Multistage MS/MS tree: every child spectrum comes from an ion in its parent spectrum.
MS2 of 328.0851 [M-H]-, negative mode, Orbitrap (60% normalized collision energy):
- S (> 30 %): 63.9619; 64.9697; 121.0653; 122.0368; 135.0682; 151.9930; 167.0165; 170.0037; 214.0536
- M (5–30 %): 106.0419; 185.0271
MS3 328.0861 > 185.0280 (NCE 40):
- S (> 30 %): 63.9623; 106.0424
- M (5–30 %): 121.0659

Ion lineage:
C14H18NO6S- -(C6H9NO3)-> C8H9O3S-
1. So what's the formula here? C14H19NO6S
2. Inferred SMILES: COc1ccc(S(=O)(=O)N(C)C2CCOC2)c(CC(=O)O)c1
